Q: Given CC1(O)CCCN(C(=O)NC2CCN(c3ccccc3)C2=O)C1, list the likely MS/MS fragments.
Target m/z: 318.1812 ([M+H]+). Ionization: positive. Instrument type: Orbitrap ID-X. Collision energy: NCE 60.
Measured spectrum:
abundant [> 30 %]: m/z 98.0962 [C6H12N+] 106.0649 [C7H8N+]
less abundant [5–30 %]: m/z 56.0493 [C3H6N+] 69.0696 [C5H9+] 70.0648 [C4H8N+] 81.0696 [C6H9+] 104.0492 [C7H6N+] 132.0443 [C8H6NO+] 132.0806 [C9H10N+] 160.0757 [C10H10NO+]
low abundance [≤ 5 %]: m/z 41.0384 [C3H5+] 55.0540 [C4H7+] 79.0539 [C6H7+] 96.0441 [C5H6NO+] 96.0805 [C6H10N+] 116.1068 [C6H14NO+] 117.0573 [C8H7N+] 142.0862 [C7H12NO2+] 175.0867 [C10H11N2O+] 203.0816 [C11H11N2O2+]
